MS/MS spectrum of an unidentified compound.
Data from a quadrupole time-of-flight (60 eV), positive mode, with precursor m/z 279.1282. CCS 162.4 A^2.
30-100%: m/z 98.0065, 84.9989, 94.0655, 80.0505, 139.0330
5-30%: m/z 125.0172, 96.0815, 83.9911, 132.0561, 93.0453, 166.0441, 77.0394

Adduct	[M+H]+
Formula	C13H18N4OS
Smiles	Cc1nsc(NCCN2CC3CCC(C2)O3)c1C#N
